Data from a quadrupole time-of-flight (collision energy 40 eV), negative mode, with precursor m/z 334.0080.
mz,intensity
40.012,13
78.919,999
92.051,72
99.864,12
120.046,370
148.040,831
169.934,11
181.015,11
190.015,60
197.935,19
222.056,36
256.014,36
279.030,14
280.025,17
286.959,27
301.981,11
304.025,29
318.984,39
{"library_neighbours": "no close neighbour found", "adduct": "[M-H]-", "formula": "C15H14BrNO3", "precursor_ion": "C15H13BrNO3-", "fragments": "318.984 C14H10BrNO3-, 148.040 C8H6NO2-, 120.046 C7H6NO-, 92.051 C6H6N-, 78.919 Br-", "smiles": "COc1cc(Br)ccc1C(=O)Nc1ccc(O)cc1C"}
